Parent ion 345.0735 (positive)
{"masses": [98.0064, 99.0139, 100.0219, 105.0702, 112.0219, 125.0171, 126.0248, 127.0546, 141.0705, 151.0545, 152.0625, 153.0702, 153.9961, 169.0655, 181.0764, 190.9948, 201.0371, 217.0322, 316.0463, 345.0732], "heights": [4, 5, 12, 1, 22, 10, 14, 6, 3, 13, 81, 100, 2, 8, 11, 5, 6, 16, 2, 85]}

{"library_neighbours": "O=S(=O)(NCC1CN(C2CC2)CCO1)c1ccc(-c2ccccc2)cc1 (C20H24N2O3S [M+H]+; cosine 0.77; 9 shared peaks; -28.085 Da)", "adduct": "[M+H]+", "neutral_mass": "344.0653", "candidate_formulas": "C17H16N2O2S2 (+2.6 ppm), C12H17ClN6S2 (+5.1 ppm), C25H9FO (+7.2 ppm), C14H17F5S2 (-8.6 ppm), C15H15F3N2S2 (+9.7 ppm); 122 CHNOPSFCl formulas within 10 ppm", "formula": "C17H16N2O2S2", "fragments": "153.0702 C12H9+, 152.0625 C12H8+, 112.0219 C5H6NS+", "rdbe": "11", "smiles": "O=S(=O)(NCCc1nccs1)c1ccc(-c2ccccc2)cc1", "instrument": "Bruker timsTOF Pro 2", "collision_energy": "stepped 20/40/60 eV", "ccs": "183.4"}
